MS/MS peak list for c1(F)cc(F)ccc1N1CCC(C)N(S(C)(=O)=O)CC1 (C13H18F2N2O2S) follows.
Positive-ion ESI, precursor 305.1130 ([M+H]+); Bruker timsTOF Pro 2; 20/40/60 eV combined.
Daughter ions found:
TALL [30-100%]: 122.028 142.047 170.078 263.066 305.113 | MEDIUM [5-30%]: 140.031 156.062 184.085 251.066
